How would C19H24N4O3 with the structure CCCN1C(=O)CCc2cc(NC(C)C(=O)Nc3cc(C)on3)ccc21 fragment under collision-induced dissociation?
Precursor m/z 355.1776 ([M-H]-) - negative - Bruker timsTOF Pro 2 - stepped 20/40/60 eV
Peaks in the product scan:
strong (>30%): 283.1333 313.1677 [C17H21N4O2-] 355.1780 [C19H23N4O3-]
medium (5-30%): 97.0413 [C4H5N2O-] 240.0784 [C13H10N3O2-] 299.1513 [C16H19N4O2-]
weak (<5%): 82.0179 [C3H2N2O-] 228.1144 [C13H14N3O-] 242.1298 [C14H16N3O-] 312.1648
Collision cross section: 201.6
